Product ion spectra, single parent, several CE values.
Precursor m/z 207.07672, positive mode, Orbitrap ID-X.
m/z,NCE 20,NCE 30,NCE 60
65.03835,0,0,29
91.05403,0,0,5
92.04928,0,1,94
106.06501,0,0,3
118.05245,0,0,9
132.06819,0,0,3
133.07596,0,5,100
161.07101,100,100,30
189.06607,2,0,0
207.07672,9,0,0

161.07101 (C9H9N2O+) dominates at low energy and 133.07596 (C8H9N2+) at high energy.
- Precursor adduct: [M+H]+
- Chemical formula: C10H10N2O3
- Connectivity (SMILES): Cn1c(=O)n(CC(=O)O)c2ccccc21
